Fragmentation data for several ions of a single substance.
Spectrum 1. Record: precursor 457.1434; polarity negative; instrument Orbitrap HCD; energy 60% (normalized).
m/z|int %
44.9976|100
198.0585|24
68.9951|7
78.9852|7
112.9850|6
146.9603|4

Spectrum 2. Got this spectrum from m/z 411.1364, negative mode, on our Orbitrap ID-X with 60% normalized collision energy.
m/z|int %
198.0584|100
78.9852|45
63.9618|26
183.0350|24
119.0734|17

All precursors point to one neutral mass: 412.1452 from 457.1434 as [M+HCOO]-, 412.1437 from 411.1364 as [M-H]-.
State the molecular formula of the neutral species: C22H24N2O4S
Major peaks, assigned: from the [M+HCOO]- precursor, 198.0585 C9H12NO2S-
SMILES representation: Cc1ccc(N(Cc2ccc(C(=O)NCc3ccco3)cc2)S(C)(=O)=O)cc1C
